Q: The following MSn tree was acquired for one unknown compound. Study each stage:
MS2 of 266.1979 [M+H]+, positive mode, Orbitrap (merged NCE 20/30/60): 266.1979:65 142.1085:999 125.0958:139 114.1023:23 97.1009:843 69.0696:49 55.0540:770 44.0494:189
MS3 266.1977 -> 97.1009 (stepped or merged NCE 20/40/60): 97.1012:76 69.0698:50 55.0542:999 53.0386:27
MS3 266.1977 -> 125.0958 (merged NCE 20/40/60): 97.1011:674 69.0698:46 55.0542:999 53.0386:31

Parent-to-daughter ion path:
C13H24N5O+ -(C6H11N5O)-> C7H13+
C13H24N5O+ -(C5H11N5)-> C8H13O+
Q: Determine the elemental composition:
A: C13H23N5O
Q: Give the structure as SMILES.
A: C(=O)(C1CCCC1(C)C)N(C)CC(C)c1nn[nH]n1
